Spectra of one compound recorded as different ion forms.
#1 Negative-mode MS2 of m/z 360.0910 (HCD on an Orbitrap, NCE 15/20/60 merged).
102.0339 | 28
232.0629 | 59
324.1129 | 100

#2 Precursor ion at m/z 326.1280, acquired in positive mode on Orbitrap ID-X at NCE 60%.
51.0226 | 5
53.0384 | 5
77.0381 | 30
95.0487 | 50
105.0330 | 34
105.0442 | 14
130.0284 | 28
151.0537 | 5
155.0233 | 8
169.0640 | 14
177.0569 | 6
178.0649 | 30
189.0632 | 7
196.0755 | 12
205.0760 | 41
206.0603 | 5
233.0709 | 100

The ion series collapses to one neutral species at 325.1216 from 360.0910 as [M+Cl]-; 325.1207 from 326.1280 as [M+H]+.
{"formula": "C21H15N3O", "fragments": "from the [M+H]+ precursor, 233.0709 C15H9N2O+, 205.0760 C14H9N2+, 178.0649 C13H8N+, 105.0330 C7H5O+, 77.0381 C6H5+", "smiles": "N#Cc1ccc(C=Nc2ccccc2C(=O)Nc2ccccc2)cc1"}
